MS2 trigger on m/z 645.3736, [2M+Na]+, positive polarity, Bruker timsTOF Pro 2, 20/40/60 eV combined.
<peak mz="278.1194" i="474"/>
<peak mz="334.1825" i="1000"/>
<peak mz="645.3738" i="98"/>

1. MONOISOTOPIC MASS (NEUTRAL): 311.1919
2. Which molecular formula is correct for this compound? C17H29NO2S
3. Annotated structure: CC(C)(C)S(=O)CCNC(=O)C12CC3CC(CC(C3)C1)C2
4. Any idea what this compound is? N-[2-(2-methylpropane-2-sulfinyl)ethyl]adamantane-1-carboxamide
